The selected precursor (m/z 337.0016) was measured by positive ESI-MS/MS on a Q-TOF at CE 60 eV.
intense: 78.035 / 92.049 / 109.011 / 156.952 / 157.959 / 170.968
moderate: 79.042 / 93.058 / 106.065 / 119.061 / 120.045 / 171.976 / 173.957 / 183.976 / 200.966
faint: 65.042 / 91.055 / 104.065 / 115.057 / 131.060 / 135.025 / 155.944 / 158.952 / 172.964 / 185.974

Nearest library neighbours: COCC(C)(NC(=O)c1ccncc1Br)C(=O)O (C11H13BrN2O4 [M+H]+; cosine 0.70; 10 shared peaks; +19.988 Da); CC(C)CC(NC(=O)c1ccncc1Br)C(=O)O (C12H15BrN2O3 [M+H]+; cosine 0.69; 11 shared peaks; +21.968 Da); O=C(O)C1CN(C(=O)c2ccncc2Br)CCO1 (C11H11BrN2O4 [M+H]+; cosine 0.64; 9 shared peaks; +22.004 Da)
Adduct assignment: [M+H]+
So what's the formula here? C14H13BrN2OS
What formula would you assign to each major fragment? 157.959 C5H5BrN+, 156.952 C5H4BrN+, 78.035 C5H4N+
Rings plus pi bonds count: 9
Give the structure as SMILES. O=C(NCCSc1ccccc1)c1ccncc1Br
